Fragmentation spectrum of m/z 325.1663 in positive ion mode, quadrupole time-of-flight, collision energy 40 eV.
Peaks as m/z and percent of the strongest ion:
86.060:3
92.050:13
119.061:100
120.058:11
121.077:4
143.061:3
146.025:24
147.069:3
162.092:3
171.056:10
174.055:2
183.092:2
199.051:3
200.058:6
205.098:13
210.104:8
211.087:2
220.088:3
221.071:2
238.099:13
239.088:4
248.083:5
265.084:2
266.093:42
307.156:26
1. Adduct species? [M+H]+
2. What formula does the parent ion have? C18H21N4O2+
3. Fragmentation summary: 307.156 C18H19N4O+; 266.093 C15H12N3O2+; 205.098 C11H13N2O2+; 146.025 C8H4NO2+; 119.061 C7H7N2+
4. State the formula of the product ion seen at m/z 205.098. C11H13N2O2+
5. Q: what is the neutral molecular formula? C18H20N4O2
6. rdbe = 11
7. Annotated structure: CCN(C)C(=O)c1cccc(NC(=O)c2ccnc(C3CC3)n2)c1
8. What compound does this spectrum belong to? 2-cyclopropyl-N-{3-[ethyl(methyl)carbamoyl]phenyl}pyrimidine-4-carboxamide
